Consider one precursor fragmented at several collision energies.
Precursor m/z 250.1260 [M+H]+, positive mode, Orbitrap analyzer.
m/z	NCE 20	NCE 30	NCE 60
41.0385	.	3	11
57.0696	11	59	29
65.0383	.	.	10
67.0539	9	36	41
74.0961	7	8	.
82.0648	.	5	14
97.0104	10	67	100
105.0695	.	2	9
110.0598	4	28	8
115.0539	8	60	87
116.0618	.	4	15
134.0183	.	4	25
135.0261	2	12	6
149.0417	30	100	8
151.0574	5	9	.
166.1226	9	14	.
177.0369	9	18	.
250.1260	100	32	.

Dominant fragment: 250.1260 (C14H20NOS+) at low energy, 97.0104 (C5H5S+) at high energy.
What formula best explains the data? C14H19NOS
Can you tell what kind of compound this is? Lipids and lipid-like molecules > Fatty Acyls > Fatty amides
Suggested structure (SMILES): CC(C)CNC(=O)C=CC=CCc1cccs1
Name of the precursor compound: (2E,4E)-N-Isobutyl-6-(2-thienyl)hexa-2,4-dienamide
